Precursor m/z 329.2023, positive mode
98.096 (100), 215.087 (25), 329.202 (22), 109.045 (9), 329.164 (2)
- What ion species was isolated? [M+H]+
- Candidate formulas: C20H25FN2O (-0.2 ppm), C10H23F3N8O (+1.0 ppm), C11H28N4O7 (-2.4 ppm), C17H26F2N2O2 (-3.7 ppm); 10 CHNOPSFCl formulas within 5 ppm
- Empirical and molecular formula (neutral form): C20H25FN2O
- Hydrogen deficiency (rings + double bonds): 9
- Annotated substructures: secondary amine; benzene ring; piperidine; aryl fluoride
- Translate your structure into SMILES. Fc1ccccc1COc1ccccc1CNCC1CCNCC1
- Name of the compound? 1-{2-[(2-fluorobenzyl)oxy]phenyl}-N-(piperidin-4-ylmethyl)methanamine
- Which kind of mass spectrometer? Orbitrap ID-X
- Which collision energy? 20% (normalized)
